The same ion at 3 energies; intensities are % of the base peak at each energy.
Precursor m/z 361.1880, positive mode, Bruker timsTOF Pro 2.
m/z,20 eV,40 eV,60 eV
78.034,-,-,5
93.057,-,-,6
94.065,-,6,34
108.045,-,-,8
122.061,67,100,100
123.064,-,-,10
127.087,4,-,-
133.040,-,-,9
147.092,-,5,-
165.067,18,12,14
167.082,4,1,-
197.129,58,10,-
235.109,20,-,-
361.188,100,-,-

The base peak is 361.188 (C18H25N4O4+) when the collision energy is low and 122.061 (C7H8NO+) when it is high.
ADDUCT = [M+H]+
FRAGMENTS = 235.109 C12H15N2O3+, 197.129 C10H17N2O2+, 165.067 C8H9N2O2+, 122.061 C7H8NO+, 94.065 C6H8N+
FORMULA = C18H24N4O4
SMILES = COCCn1cc(C2OCCC2C(=O)NCc2ccc(OC)nc2)cn1
